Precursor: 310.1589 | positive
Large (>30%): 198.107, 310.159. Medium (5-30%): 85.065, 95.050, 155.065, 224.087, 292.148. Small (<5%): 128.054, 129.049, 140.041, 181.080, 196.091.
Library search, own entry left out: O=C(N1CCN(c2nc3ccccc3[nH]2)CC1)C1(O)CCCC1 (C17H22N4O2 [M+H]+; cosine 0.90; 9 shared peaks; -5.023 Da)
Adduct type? [M+H]+
Theoretical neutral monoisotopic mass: 309.1511
Which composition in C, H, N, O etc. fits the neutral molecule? C15H23N3O2S
Parent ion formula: C15H24N3O2S+
Interpreted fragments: 292.148 C15H22N3OS+, 224.087 C10H14N3OS+, 198.107 C9H16N3S+, 155.065 C7H11N2S+, 95.050 C6H7O+
Resolved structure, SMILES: CCc1cnc(N2CCN(C(=O)C3(O)CCCC3)CC2)s1
Name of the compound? 1-[4-(5-ethyl-1,3-thiazol-2-yl)piperazine-1-carbonyl]cyclopentan-1-ol
Which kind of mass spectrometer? Bruker timsTOF Pro 2
Energy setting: 20/40/60 eV combined
